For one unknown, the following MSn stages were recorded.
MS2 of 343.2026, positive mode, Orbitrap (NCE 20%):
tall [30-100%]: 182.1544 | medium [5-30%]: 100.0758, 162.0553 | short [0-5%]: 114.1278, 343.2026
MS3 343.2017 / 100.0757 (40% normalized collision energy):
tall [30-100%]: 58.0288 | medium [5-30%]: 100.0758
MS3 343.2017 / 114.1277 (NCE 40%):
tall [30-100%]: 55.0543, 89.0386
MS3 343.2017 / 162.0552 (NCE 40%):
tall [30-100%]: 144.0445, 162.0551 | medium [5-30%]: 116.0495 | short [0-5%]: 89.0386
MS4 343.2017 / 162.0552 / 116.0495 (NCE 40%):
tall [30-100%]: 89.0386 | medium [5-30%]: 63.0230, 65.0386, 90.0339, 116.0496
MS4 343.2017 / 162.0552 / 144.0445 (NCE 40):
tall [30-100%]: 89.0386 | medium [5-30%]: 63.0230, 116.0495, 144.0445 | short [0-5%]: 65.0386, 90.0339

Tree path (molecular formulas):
C20H27N2O3+, minus C15H17NO2 gives C5H10NO+
C20H27N2O3+, minus C13H11NO3 gives C7H16N+
C20H27N2O3+, minus C11H19NO gives C9H8NO2+, minus CH2O2 gives C8H6N+
C20H27N2O3+, minus C11H19NO gives C9H8NO2+, minus H2O gives C9H6NO+
ADDUCT: [M+H]+
FORMULA: C20H26N2O3
CLASS: Organoheterocyclic compounds > Quinolines and derivatives > Quinolones and derivatives
SMILES: CN(C(=O)CCCOc1ccc2[nH]c(=O)ccc2c1)C1CCCCC1
NAME: cilostamide
